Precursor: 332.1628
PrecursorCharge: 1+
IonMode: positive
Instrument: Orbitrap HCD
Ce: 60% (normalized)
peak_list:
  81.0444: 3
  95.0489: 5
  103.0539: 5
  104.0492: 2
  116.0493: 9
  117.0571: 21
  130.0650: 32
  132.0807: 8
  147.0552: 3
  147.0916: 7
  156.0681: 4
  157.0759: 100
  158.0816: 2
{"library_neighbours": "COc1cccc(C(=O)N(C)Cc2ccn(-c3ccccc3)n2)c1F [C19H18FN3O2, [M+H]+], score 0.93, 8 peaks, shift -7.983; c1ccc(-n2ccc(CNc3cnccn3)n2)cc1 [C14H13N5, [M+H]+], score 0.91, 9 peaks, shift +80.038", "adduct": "[M]+", "neutral_mass": "332.1637", "candidate_formulas": "C20H20N4O (-1.1 ppm), C10H26FN4O5P (+2.6 ppm), C17H29FOS2 (-3.1 ppm), C17H21FN4O2 (-4.5 ppm); 22 CHNOPSFCl formulas within 5 ppm", "formula": "C20H20N4O", "groups": "lactam; aniline nitrogen; benzene ring; pyrazole", "smiles": "O=C1CCCc2cc(NCc3ccn(-c4ccccc4)n3)ccc2N1"}
